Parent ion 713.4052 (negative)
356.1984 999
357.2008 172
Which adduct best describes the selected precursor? [2M-H]-. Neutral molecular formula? C20H27N3O3. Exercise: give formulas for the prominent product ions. 356.1984 C20H26N3O3-. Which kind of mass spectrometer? Bruker timsTOF Pro 2. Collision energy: 20 eV. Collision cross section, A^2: 263.1.
